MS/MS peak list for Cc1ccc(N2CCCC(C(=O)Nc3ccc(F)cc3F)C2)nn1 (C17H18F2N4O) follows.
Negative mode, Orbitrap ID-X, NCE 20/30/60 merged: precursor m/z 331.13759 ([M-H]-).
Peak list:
strong (>30%): 190.06690 [C11H9FNO-]
medium (5-30%): 331.13691 [C17H17F2N4O-] 136.01971 175.04299 120.02488 [C7H3FN-]
weak (<5%): 134.07195 [C7H8N3-] 108.05631 [C5H6N3-]
